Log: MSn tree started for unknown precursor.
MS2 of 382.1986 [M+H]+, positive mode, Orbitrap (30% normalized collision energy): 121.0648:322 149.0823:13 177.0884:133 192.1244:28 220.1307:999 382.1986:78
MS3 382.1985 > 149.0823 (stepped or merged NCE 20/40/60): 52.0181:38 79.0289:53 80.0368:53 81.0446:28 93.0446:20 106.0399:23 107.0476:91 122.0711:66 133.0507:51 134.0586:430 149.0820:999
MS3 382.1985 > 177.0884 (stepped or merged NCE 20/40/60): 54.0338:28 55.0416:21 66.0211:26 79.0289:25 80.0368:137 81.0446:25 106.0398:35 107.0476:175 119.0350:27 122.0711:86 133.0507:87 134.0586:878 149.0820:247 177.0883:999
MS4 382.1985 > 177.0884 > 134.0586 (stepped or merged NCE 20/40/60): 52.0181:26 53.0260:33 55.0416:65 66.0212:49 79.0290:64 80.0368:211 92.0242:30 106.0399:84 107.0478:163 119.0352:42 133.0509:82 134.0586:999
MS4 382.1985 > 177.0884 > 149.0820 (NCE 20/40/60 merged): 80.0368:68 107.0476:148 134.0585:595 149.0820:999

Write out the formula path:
C19H24N7O2+ -(C12H15NO2)-> C7H9N6+ -(CH3N2)-> C6H6N4+
C19H24N7O2+ -(C12H15NO2)-> C7H9N6+ -(N2)-> C7H9N4+
Chemical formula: C19H23N7O2
Enter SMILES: COc1ccc(CCC(=O)N2CCN(c3ncnc4c3nnn4C)CC2)cc1
